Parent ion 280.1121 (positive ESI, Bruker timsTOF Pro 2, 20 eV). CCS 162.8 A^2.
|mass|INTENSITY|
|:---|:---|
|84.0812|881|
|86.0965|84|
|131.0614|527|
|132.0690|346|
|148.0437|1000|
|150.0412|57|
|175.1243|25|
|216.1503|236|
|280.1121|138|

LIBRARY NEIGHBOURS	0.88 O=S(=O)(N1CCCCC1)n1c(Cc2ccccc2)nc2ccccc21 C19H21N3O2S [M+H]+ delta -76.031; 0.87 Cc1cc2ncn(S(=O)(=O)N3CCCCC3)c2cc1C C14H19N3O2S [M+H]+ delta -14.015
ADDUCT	[M+H]+
NEUTRAL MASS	279.1041
FORMULA	C13H17N3O2S
PRECURSOR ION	C13H18N3O2S+
FRAGMENTS	148.0437 C5H10NO2S+; 132.0690 C8H8N2+; 131.0614 C8H7N2+; 86.0965 C5H12N+; 84.0812 C5H10N+
DIAGNOSTIC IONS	84.0812 = tetrahydropyridinium (piperidine type)
SMILES	CN(c1cccc(C#N)c1)S(=O)(=O)N1CCCCC1
